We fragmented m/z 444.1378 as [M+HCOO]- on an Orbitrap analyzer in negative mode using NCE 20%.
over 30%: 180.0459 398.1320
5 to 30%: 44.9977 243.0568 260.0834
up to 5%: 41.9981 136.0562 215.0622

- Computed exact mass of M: 399.1394
- Which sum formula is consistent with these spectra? C21H19F2N3O3
- Which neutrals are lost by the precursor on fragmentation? CH2O2 (formic acid from the adduct) to 398.1320
- Report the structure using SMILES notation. O=C(NCc1ccc(Oc2cccnc2)c(F)c1)NCC(O)c1ccc(F)cc1
